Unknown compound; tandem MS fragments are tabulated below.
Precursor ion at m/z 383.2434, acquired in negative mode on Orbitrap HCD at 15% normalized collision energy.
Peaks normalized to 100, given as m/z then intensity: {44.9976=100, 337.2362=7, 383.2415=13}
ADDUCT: [M+HCOO]-
FORMULA: C20H34O4
SMILES: CC1(C)CCCC2(C)C(CCC(C)(O)C(O)CO)C(C)=CC(=O)C12
